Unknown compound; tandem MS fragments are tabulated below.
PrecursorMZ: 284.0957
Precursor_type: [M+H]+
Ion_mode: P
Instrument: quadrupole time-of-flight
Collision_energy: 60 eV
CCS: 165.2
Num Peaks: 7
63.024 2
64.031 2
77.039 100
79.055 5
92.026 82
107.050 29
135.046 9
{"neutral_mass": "283.0878", "precursor_ion": "C13H18NO4S+", "fragments": "135.046 C8H7O2+; 107.050 C7H7O+; 92.026 C6H4O+; 79.055 C6H7+; 77.039 C6H5+", "diagnostic_ions": "135.046 = methylenedioxybenzyl or methoxybenzoyl; 77.039 = phenyl", "formula": "C13H17NO4S", "rdbe": "6", "groups": "amide, sulfone, methoxy, benzene ring", "smiles": "O(C)c1cccc(C(=O)NC2CCS(=O)(=O)C2C)c1"}
